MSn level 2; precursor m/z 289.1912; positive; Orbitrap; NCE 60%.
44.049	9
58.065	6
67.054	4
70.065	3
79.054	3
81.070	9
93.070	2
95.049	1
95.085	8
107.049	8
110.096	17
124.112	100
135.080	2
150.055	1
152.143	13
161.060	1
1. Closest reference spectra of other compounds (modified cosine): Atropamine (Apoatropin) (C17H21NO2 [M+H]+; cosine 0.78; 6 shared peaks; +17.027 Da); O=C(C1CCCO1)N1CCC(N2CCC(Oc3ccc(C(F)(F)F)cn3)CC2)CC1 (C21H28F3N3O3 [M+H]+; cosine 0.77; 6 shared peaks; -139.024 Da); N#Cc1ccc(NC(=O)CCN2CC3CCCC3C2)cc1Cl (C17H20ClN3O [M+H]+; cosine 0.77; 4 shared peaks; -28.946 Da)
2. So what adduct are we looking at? [M+H]+
3. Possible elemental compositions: C17H24N2O2 (+0.5 ppm), C10H24N8S (-1.9 ppm), C7H22F2N8O2 (+1.9 ppm), C14H25FN2O3 (-3.5 ppm); 5 CHNOPSFCl formulas within 5 ppm
4. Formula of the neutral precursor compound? C17H24N2O2
5. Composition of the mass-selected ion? C17H25N2O2+
6. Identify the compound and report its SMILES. NC(=O)c1ccc(OCCCN2CC3CCCC3C2)cc1
